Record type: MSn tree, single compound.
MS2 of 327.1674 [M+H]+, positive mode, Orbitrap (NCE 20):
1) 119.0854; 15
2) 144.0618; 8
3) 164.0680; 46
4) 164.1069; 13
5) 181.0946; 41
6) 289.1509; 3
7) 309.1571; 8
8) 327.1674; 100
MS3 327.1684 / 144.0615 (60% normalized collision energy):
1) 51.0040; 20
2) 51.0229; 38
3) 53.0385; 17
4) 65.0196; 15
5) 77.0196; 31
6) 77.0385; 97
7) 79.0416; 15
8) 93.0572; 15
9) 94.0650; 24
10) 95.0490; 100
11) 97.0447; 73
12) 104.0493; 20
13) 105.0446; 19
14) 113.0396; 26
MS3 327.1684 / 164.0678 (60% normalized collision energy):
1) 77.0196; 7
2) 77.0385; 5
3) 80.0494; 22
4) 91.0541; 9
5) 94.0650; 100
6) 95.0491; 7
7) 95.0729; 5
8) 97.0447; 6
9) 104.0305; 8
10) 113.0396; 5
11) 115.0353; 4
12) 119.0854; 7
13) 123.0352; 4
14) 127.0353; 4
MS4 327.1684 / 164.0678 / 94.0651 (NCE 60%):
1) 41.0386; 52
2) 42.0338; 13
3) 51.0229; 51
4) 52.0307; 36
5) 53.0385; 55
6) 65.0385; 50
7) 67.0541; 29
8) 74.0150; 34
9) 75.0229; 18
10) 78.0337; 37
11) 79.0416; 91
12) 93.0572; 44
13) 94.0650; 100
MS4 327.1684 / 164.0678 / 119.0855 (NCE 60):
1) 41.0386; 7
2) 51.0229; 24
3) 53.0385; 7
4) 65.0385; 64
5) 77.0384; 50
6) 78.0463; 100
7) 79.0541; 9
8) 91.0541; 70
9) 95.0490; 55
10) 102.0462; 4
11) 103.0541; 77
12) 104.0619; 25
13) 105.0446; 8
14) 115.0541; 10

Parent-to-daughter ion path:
C17H22F3N2O+, minus C10H14FNO gives C7H8F2N+
C17H22F3N2O+, minus C10H13NO gives C7H9F3N+, minus CHF3 gives C6H8N+
1. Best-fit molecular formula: C17H21F3N2O
2. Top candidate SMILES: CCc1cccc(CC(=O)NCC23CNCC2(C(F)(F)F)C3)c1
